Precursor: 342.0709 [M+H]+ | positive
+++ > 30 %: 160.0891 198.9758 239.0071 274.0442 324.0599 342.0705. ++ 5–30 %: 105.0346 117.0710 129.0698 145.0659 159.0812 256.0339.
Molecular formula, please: C15H20BrNO3. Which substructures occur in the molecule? amide, alcohol, methoxy, benzene ring, aryl bromide. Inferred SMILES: C1CC1C(=O)NCC(CO)Cc1ccc(OC)c(Br)c1. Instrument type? Bruker timsTOF Pro 2. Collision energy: stepped 20/40/60 eV. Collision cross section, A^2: 168.0.
